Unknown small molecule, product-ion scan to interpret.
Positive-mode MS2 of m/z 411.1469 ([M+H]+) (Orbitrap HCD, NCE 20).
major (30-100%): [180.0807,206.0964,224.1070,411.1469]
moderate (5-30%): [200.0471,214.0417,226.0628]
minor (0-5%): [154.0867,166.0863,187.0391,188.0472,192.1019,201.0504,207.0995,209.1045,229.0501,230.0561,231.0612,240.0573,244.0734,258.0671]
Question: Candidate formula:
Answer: C23H23ClN2O3
Question: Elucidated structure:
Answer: COc1cc(NCC(O)Cn2c3ccccc3c3ccccc32)c(OC)cc1Cl
